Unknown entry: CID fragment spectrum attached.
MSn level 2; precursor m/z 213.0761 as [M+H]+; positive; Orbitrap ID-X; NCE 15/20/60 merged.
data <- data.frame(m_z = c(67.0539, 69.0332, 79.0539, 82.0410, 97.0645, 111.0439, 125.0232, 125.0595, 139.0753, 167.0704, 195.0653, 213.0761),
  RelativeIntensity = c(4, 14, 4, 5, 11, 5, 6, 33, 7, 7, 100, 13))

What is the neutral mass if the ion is [M+H]+? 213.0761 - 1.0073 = 212.0688 Da.
The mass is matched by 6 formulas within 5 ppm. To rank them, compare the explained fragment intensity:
C10H12O5 +1.7 ppm, 100%
C8H14F2O2S +2.7 ppm, 75%
C11H8N4O -4.7 ppm, 19%
C6H8F4N4 +1.5 ppm, 4%
C11H16S2 -2.4 ppm, 4%
Formula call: C10H12O5 | +1.7 ppm | RDBE 5
Explaining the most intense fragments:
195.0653 C10H11O4+, loss of water (H2O)
167.0704 C9H11O3+, loss of formic acid (or H2O + CO) (CH2O2)
139.0753 C8H11O2+, loss of C2H2O3
125.0595 C7H9O2+, loss of C3H4O3
125.0232 C6H5O3+, loss of C4H8O2
111.0439 C6H7O2+, loss of C4H6O3
97.0645 C6H9O+, loss of C4H4O4
82.0410 C5H6O+, loss of C5H7O4
69.0332 C4H5O+, loss of C6H8O4
Bond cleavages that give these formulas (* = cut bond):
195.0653 *C(=O)CC(C)c1cc(OC)cc(=O)o1
167.0704 *CC(C)c1cc(OC)cc(=O)o1
139.0753 *CC(C)c1cc(*)cc(=O)o1
125.0595 *c1cc(C(*)C)oc(=O)c1
What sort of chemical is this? Pyrans / Pyranones and derivatives
Conclusion: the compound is COc1cc(C(C)CC(=O)O)oc(=O)c1, formula C10H12O5.
